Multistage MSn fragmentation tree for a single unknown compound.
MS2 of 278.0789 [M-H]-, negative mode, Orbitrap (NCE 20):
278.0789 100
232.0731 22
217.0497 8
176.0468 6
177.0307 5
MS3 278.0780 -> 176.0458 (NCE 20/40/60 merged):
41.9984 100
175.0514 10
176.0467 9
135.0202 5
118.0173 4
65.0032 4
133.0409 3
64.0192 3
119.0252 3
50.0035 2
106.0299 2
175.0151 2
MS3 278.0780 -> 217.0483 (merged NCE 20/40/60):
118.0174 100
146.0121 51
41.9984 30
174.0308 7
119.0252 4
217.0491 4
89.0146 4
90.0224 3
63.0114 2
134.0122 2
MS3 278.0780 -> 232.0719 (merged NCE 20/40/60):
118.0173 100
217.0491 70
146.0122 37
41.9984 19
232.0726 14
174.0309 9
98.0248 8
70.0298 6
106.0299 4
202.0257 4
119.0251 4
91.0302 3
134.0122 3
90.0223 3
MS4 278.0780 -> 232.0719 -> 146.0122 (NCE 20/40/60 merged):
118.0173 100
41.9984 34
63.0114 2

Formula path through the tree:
C12H12N3O5- -(C4H6O3)-> C8H6N3O2-
C12H12N3O5- -(C2H5O2)-> C10H7N3O3-
C12H12N3O5- -(CH2O2)-> C11H10N3O3- -(C4H8NO)-> C7H2N2O2-
FORMULA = C12H13N3O5
SMILES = Cc1noc2ncc(C(=O)NCC(C)(O)C(=O)O)cc12
